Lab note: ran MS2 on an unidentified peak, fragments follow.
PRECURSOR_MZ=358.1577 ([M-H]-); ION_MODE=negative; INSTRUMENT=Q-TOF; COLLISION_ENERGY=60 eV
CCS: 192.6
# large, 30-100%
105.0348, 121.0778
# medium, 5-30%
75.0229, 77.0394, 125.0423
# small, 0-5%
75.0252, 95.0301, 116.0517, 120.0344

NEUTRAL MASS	359.1645
PRECURSOR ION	C19H21FN3O3-
FRAGMENTS	125.0423 C7H6FO-, 105.0348 C7H5O-, 95.0301 C6H4F-, 77.0394 C6H5-, 75.0229 C6H3-
FORMULA	C19H22FN3O3
GROUPS	amide; alcohol; benzene ring; pyrazole; aryl fluoride
SMILES	O=C(NC1CCOC1c1cnn(CC2CC2)c1)c1ccc(CO)c(F)c1
